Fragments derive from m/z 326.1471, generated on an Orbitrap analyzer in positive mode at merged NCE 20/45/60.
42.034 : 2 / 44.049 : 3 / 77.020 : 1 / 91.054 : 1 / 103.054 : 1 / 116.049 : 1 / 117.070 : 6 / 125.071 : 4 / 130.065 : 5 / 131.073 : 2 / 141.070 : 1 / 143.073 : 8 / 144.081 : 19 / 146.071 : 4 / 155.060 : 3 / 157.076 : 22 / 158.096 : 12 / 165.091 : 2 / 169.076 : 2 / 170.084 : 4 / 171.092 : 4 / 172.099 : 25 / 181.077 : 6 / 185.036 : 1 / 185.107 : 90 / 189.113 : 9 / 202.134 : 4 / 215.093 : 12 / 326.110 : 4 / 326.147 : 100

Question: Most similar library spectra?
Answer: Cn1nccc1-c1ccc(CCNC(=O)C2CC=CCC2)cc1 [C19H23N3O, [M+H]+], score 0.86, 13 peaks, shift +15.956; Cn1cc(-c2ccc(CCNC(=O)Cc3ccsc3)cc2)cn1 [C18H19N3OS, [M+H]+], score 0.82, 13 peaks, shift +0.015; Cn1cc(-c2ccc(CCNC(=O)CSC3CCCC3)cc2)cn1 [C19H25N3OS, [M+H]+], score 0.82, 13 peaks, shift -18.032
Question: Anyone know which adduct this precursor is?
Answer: [M+H]+
Question: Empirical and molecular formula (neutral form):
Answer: C16H18F3N3O
Question: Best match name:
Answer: 4,4,4-trifluoro-N-{2-[4-(1-methyl-1H-pyrazol-5-yl)phenyl]ethyl}butanamide
Question: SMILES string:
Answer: Cn1nccc1-c1ccc(CCNC(=O)CCC(F)(F)F)cc1
